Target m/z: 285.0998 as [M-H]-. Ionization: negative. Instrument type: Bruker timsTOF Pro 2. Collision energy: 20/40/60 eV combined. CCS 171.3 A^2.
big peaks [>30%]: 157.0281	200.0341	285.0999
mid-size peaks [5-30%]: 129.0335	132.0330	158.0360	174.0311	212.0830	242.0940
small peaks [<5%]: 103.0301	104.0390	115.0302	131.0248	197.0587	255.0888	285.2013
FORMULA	C14H14N4O3
SMILES	C1COCC(c2noc(-c3cccc4[nH]c(=O)[nH]c34)n2)C1
